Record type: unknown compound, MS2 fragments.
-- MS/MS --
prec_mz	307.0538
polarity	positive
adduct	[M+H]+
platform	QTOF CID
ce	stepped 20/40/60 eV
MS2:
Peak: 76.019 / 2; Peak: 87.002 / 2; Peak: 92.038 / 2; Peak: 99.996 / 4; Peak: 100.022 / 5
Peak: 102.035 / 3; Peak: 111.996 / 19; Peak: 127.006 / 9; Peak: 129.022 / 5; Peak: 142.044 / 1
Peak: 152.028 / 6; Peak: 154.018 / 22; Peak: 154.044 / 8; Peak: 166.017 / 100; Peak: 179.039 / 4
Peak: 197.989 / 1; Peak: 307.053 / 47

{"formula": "C12H11ClN6S", "smiles": "Clc1ccc2nnc(CNc3nc(C4CC4)ns3)n2c1", "name": "N-({6-chloro-[1,2,4]triazolo[4,3-a]pyridin-3-yl}methyl)-3-cyclopropyl-1,2,4-thiadiazol-5-amine"}
